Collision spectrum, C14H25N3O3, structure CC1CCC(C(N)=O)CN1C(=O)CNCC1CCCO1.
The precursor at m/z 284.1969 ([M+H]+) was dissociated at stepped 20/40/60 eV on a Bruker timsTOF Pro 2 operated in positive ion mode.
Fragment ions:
30-100%: 114.092 [C6H12NO+] / 143.119 [C7H15N2O+] / 284.198 [C14H26N3O3+] | 5-30%: 70.066 [C4H8N+] / 98.097 [C6H12N+] / 126.092 [C7H12NO+] | 0-5%: 96.082 [C6H10N+]
Collision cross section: 167.9
